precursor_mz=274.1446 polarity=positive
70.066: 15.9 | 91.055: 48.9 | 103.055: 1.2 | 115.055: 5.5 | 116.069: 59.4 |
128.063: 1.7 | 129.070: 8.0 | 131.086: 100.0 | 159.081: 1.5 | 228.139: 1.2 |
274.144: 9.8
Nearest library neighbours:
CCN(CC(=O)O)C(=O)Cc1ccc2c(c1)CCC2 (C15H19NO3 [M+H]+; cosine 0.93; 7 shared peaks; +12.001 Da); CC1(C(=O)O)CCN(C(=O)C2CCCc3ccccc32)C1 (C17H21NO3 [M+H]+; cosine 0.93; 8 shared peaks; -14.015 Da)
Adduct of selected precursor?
[M+H]+
Monoisotopic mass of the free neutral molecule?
273.1365
Formula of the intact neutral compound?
C16H19NO3
MS2 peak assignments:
131.086 C10H11+; 129.070 C10H9+; 116.069 C5H10NO2+; 115.055 C9H7+; 91.055 C7H7+; 70.066 C4H8N+
Which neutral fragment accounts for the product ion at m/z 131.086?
C6H9NO3
What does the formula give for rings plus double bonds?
8
In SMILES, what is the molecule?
O=C(O)C1CCCN1C(=O)C1CCc2ccccc2C1
Instrument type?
Bruker timsTOF Pro 2
Collision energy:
20/40/60 eV combined
CCS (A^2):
161.0
